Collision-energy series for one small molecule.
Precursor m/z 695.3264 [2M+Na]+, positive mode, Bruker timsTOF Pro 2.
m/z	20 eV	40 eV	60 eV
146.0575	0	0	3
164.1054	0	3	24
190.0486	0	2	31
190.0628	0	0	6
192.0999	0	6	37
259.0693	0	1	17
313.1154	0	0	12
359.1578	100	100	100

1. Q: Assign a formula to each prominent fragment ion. 359.1578 C17H24N2NaO5+; 313.1154 C15H18N2NaO4+; 259.0693 C11H12N2NaO4+; 192.0999 C9H15NNaO2+; 190.0486 C8H9NNaO3+; 164.1054 C8H15NNaO+
2. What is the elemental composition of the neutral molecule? C17H24N2O5
3. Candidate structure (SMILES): OC(=O)C1(NC(=O)c2oc(C3CC3)nc2C)CC(OCC)C1(C)C
